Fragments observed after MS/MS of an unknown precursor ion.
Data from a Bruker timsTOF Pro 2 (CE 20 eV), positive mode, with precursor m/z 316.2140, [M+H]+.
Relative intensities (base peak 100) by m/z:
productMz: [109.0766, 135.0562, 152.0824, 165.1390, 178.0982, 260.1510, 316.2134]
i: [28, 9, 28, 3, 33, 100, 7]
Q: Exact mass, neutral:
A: 315.2059
Q: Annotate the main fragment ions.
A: 260.1510 C13H18N5O+; 178.0982 C9H12N3O+; 152.0824 C7H10N3O+; 135.0562 C7H7N2O+; 109.0766 C6H9N2+
Q: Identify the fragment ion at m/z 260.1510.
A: C13H18N5O+
Q: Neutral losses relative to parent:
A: C4H8 (butene) to 260.1510
Q: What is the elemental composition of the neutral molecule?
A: C17H25N5O
Q: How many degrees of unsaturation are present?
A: 8
Q: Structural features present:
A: urea; pyridine; pyrazole
Q: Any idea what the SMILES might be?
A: Cc1nn(C(C)(C)C)cc1C(C)NC(=O)NCc1ccncc1
